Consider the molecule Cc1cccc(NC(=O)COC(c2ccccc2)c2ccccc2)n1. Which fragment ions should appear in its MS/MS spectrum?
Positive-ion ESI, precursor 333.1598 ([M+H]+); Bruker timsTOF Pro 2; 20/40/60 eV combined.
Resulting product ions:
mz = 167.086; height = 100 / mz = 151.056; height = 19 / mz = 165.070; height = 19 / mz = 104.050; height = 7 / mz = 149.058; height = 5 / mz = 124.021; height = 3 / mz = 147.091; height = 2
Collision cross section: 174.3
